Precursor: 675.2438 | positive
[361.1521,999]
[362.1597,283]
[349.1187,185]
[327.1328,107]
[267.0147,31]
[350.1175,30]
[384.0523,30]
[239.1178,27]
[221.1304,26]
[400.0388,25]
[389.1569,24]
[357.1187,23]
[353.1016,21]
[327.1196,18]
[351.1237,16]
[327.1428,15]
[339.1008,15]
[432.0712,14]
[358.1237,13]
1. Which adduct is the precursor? [2M+Na]+
2. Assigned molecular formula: C18H18N2O4
3. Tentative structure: COC(=O)c1ccc(Cc2nc3ccc(C(C)C)cc3c(=O)[nH]2)o1
4. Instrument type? Bruker timsTOF Pro 2
5. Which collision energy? stepped 20/40/60 eV
6. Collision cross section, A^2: 246.9
